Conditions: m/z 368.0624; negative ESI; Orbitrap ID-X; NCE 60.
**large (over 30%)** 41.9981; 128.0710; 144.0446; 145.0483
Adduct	[M+Cl]-
Formula	C15H18ClF2NO3
Precursor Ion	C15H18Cl2F2NO3-
Fragments	128.0710 C6H10NO2-; 41.9981 CNO-
Rdbe	6
Smiles	O=C(NC(CCO)C1CCOCC1)c1cc(F)c(F)cc1Cl
